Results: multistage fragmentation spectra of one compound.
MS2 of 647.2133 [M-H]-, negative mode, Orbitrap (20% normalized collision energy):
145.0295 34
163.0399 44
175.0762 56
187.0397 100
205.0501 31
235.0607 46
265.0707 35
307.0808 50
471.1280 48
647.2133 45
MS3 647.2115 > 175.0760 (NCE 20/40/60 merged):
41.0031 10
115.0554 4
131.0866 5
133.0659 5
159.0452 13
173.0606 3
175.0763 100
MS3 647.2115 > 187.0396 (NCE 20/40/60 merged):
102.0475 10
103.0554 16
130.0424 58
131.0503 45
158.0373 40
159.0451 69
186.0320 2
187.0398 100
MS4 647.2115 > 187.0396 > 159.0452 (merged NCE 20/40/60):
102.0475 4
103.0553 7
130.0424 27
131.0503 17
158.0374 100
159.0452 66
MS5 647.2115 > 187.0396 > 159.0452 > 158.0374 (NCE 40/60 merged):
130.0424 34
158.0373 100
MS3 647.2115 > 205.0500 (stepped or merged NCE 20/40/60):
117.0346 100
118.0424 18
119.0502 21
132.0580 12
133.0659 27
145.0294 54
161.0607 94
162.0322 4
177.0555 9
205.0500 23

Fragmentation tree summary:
C35H35O12- -(C24H24O10)-> C11H11O2-
C35H35O12- -(C24H28O9)-> C11H7O3- -(CO)-> C10H7O2- -(H)-> C10H6O2-
C35H35O12- -(C24H26O8)-> C11H9O4-
FORMULA: C35H36O12
SMILES: CC1CC(OC2OC(COC(=O)C=Cc3ccc(O)cc3)C(OC(=O)C=Cc3ccc(O)cc3)C(O)C2O)Cc2cc(O)cc(O)c21
NAME: feroxin B
